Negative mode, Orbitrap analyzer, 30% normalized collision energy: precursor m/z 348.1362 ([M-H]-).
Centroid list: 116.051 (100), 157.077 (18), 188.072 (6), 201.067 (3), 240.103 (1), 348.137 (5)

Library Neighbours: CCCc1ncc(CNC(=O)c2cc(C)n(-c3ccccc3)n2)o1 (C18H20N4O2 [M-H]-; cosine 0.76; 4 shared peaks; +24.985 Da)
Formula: C20H19N3O3
Fragments: 157.077 C10H9N2-; 116.051 C8H6N-
Smiles: CCOC(=O)c1cccc(NC(=O)c2cc(C)nn2-c2ccccc2)c1
Name: ETHYL 3-(3-METHYL-1-PHENYL-1H-PYRAZOLE-5-AMIDO)BENZOATE
